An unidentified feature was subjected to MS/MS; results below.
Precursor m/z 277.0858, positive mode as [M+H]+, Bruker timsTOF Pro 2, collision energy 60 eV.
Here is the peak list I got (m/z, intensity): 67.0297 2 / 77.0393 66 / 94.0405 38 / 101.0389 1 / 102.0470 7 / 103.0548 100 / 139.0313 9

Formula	C13H13ClN4O
Name	3-amino-N-[1-(3-chlorophenyl)ethyl]pyrazine-2-carboxamide
Smiles	CC(NC(=O)c1nccnc1N)c1cccc(Cl)c1
